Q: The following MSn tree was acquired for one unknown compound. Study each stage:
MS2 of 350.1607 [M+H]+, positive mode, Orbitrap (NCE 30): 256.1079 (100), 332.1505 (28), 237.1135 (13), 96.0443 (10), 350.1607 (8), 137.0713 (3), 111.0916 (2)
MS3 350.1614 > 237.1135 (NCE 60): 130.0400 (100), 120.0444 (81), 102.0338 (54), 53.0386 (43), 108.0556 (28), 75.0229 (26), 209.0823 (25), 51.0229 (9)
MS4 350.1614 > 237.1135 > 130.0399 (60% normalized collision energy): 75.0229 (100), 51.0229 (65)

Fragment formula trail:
C19H20N5O2+ -(C5H7NO2)-> C14H13N4+
{"formula": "C19H19N5O2", "smiles": "c1ccc(C(=O)Nc2ccccn2)cc1NC(=O)c1cc(C)nn1CC"}
